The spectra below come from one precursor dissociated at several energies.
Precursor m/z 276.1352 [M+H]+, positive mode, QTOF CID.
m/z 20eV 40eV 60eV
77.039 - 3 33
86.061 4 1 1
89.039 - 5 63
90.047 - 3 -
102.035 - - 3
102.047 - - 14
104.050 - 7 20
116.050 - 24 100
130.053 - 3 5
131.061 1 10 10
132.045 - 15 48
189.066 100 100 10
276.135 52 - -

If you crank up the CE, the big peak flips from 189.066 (C10H9N2O2+) to 116.050 (C8H6N+).
Question: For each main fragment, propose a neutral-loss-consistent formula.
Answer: 189.066 C10H9N2O2+; 131.061 C8H7N2+; 116.050 C8H6N+; 104.050 C7H6N+; 102.047 C8H6+; 89.039 C7H5+; 77.039 C6H5+
Question: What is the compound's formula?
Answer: C14H17N3O3
Question: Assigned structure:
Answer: OCc1nc(-c2cccc(CN3CCOCC3)c2)no1
